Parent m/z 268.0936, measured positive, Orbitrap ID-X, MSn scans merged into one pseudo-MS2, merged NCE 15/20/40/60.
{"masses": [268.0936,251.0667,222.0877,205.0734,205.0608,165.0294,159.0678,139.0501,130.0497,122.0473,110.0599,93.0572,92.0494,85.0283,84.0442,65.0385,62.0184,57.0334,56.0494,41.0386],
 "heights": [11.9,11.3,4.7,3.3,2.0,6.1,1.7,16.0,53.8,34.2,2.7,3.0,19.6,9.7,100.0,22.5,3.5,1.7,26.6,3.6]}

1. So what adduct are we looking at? [M+H]+
2. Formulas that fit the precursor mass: C10H19FNO2PS (+1.9 ppm), C12H9N7O (-2.0 ppm), C11H13N3O5 (+3.0 ppm), C10H18ClNO5 (-3.8 ppm); 13 CHNOPSFCl formulas within 5 ppm
3. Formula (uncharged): C11H13N3O5
4. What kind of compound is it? Amino acids, peptides, and analogues
5. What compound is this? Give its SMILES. NC(CCC(=O)Nc1ccc([N+](=O)[O-])cc1)C(=O)O
